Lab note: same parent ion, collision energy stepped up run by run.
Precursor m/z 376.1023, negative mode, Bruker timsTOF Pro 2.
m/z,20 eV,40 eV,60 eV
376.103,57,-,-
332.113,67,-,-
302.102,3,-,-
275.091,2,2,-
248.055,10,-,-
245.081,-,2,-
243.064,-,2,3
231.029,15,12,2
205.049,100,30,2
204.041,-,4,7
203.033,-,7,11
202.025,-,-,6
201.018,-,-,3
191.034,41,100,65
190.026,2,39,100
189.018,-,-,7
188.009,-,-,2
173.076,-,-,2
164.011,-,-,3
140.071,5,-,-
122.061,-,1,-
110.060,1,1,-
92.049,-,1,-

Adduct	[M-H]-
Fragments	332.113 C18H19FNO2S-, 248.055 C13H11FNOS-, 231.029 C13H8FOS-, 203.033 C12H8FS-, 191.034 C11H8FS-, 190.026 C11H7FS-
Formula	C19H20FNO4S
Smiles	Cc1cc(C(=O)N(CC(=O)O)C2CCOCC2)sc1-c1ccc(F)cc1
